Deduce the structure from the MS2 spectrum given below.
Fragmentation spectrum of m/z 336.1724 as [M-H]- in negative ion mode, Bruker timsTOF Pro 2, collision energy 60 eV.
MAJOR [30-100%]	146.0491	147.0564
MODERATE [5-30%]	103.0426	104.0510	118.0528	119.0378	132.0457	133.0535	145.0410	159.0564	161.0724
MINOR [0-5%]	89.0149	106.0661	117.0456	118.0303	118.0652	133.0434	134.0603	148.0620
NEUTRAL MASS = 337.1790
PRECURSOR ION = C20H22N3O2-
FRAGMENTS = 161.0724 C9H9N2O-; 147.0564 C8H7N2O-; 146.0491 C8H6N2O-; 145.0410 C8H5N2O-; 132.0457 C8H6NO-; 119.0378 C7H5NO-; 104.0510 C7H6N-; 103.0426 C7H5N-
FORMULA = C20H23N3O2
RDBE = 11
GROUPS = amide, nitrile, benzene ring, pyridine
SMILES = CC(C)C(NC(=O)Cn1c(C)cc(C)c(C#N)c1=O)c1ccccc1
